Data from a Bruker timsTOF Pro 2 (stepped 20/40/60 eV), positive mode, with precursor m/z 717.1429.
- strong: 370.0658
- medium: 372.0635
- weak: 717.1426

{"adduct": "[2M+Na]+", "formula": "C16H17N3O2S2"}
